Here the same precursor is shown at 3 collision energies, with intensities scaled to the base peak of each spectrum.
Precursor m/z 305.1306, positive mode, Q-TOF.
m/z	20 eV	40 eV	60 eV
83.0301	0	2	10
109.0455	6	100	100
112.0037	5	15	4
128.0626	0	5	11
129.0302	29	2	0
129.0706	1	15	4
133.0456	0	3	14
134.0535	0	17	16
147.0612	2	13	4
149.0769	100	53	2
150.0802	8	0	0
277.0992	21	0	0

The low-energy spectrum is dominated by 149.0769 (C10H10F+), the high-energy spectrum by 109.0455 (C7H6F+).
Adduct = [M+H]+
Fragments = 277.0992 C14H14FN2O3+; 149.0769 C10H10F+; 147.0612 C10H8F+; 134.0535 C9H7F+; 133.0456 C9H6F+; 129.0302 C4H5N2O3+; 128.0626 C10H8+; 112.0037 C4H2NO3+
Formula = C16H17FN2O3
Smiles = c1(F)cccc(C2CC(NC(=O)c3coc(OCC)n3)C2)c1
